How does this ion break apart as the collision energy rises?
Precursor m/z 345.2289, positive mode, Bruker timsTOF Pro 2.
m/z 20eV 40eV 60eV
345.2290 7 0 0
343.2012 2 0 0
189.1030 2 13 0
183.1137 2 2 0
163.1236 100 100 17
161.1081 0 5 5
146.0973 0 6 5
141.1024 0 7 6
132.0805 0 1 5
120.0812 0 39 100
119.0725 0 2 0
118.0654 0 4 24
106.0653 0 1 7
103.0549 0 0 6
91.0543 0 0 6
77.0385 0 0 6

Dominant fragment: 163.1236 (C10H15N2+) at low energy, 120.0812 (C8H10N+) at high energy.
What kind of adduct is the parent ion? [M+H]+. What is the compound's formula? C19H28N4O2. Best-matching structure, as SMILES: CC(=O)N1CCC(CNC(=O)N2CCN(c3ccccc3)CC2)CC1.
